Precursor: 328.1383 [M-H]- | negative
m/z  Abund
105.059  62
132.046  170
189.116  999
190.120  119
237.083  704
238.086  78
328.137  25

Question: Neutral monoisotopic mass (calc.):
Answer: 329.1449
Question: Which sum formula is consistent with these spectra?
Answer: C19H23NO2S
Question: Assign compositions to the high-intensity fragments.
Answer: 237.083 C12H15NO2S-, 189.116 C12H15NO-, 132.046 C8H6NO-, 105.059 C7H7N-
Question: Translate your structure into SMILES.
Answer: CCC(C)C(=O)Nc1cccc(CS(=O)Cc2ccccc2)c1
Question: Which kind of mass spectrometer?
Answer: Bruker timsTOF Pro 2
Question: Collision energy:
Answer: 20/40/60 eV combined
Question: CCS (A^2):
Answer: 181.6
